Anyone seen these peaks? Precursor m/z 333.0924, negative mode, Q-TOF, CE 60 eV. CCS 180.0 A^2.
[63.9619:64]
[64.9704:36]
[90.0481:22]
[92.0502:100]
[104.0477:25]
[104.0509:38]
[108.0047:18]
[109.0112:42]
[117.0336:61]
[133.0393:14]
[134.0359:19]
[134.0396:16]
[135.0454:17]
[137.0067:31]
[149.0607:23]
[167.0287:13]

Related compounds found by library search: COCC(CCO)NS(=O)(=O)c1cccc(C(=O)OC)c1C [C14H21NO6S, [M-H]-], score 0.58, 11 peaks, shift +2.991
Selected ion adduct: [M-H]-
Candidate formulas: C11H21F2O7P (+1.1 ppm), C16H18N2O4S (+2.8 ppm), C20H10N6 (+8.9 ppm); 89 CHNOPSFCl formulas within 10 ppm
Formula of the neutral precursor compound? C16H18N2O4S
What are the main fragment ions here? 149.0607 C9H9O2-; 137.0067 C7H5OS-; 117.0336 C8H5O-; 109.0112 C6H5S-; 104.0509 C7H6N-; 92.0502 C6H6N-; 64.9704 HO2S-; 63.9619 O2S-
Annotation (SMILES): COC(=O)c1cccc(S(=O)(=O)NCc2ccc(C)nc2)c1C
